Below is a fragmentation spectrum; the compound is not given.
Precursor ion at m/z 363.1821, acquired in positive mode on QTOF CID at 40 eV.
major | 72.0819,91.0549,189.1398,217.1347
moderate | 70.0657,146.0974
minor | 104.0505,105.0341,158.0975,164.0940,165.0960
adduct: [M+H]+
formula: C21H22N4O2
smiles: CN(Cc1noc(-c2ccccc2)n1)C1CCN(Cc2ccccc2)C1=O
